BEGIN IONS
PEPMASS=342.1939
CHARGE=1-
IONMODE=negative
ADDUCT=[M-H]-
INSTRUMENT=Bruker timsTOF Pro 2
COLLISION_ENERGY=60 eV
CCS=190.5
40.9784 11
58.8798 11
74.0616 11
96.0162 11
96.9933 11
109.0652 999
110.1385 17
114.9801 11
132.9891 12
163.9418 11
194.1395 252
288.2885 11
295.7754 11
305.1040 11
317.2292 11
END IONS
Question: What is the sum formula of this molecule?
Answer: C18H25N5O2
Question: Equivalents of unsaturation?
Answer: 9
Question: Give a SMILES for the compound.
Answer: CCc1nc(CN2CCN(C(=O)Cc3ccc(OC)cc3)CC2)n[nH]1
